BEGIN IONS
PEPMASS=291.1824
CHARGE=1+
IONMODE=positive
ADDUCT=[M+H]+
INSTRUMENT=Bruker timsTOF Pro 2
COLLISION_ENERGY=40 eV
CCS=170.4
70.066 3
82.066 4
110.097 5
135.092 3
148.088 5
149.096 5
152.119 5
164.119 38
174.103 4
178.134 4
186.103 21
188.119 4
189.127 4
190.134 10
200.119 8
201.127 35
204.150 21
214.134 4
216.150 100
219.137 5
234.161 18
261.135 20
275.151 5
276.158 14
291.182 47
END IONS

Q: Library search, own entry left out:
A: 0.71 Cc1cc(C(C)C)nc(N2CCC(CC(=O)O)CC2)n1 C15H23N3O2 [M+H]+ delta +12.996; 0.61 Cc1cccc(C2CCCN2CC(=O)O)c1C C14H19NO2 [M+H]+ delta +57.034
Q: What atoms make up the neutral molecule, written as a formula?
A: C15H22N4O2
Q: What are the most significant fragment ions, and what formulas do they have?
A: 261.135 C13H17N4O2+, 216.150 C13H18N3+, 204.150 C12H18N3+, 186.103 C11H12N3+, 164.119 C9H14N3+
Q: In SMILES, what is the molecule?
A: CC(C)(C)c1ccnc(N2CCC3OCC(=O)NC3C2)n1
